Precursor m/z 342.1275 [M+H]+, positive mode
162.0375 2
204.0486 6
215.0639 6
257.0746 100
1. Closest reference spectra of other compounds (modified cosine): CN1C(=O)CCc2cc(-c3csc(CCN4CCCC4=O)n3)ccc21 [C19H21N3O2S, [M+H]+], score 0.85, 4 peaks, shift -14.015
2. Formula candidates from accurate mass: C18H19N3O2S (+1.2 ppm), C16H21FNO4P (+2.9 ppm), C13H19F4N3OS (+5.1 ppm), C12H21ClF5NO2 (+6.2 ppm), C16H18F3N3S (+8.4 ppm); 62 CHNOPSFCl formulas within 10 ppm
3. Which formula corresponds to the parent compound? C18H19N3O2S
4. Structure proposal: O=C1CCc2cc(-c3csc(CCN4CCCC4=O)n3)ccc2N1
5. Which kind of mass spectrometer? Bruker timsTOF Pro 2
6. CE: 40 eV
7. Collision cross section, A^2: 185.3
